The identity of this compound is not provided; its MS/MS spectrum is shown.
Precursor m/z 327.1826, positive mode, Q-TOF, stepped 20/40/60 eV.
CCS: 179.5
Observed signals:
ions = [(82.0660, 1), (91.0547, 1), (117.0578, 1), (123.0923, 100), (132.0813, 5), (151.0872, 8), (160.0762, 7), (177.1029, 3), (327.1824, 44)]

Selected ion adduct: [M+H]+
Which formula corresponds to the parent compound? C18H22N4O2
Elucidated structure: Cc1nn(C)c(C)c1CC(=O)NCCN1C(=O)Cc2ccccc21
